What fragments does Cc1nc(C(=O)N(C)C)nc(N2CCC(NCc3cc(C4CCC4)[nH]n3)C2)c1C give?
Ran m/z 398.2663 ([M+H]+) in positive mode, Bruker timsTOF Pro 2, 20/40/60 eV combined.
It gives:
large [30-100%] | 398.267	264.183
medium [5-30%] | 247.156	219.125	191.130	174.103	163.098	135.092	107.061
small [0-5%] | 236.150	195.124	157.077	147.089	146.072	134.073	77.039
CCS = 202.3
